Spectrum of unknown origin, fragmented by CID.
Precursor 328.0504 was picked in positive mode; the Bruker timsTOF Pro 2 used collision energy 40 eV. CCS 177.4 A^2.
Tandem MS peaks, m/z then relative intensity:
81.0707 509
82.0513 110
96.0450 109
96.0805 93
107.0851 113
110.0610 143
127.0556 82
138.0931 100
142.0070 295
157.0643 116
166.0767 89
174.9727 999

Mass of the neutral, [M+H-H2O]+ basis: 328.0504 + 17.0033 = 345.0537 Da
Against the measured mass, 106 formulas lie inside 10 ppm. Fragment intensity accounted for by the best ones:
C9H14F2N3O7P -0.2 ppm, 96%
C15H17Cl2NO4 +0.7 ppm, 96%
C14H17ClNO5P +1.2 ppm, 96%
Rather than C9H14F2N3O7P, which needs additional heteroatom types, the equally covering C15H17Cl2NO4 is selected (+0.7 ppm, RDBE 7).
Main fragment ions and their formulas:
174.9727 C7H5Cl2O+, loss of C8H11NO2
138.0931 C8H12NO+, loss of C7H4Cl2O2
110.0610 C6H8NO+, loss of C9H8Cl2O2
96.0450 C5H6NO+, loss of C10H10Cl2O2
81.0707 C6H9+, loss of C9H7Cl2NO3
Suggested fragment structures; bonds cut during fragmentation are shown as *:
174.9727 *COc1ccc(Cl)cc1Cl
138.0931 *CC(=O)NCC1(*)CCCC1
81.0707 *CC1(*)CCCC1
Result: 1-{[2-(2,4-dichlorophenoxy)acetamido]methyl}cyclopentane-1-carboxylic acid | C15H17Cl2NO4 | O=C(COc1ccc(Cl)cc1Cl)NCC1(C(=O)O)CCCC1
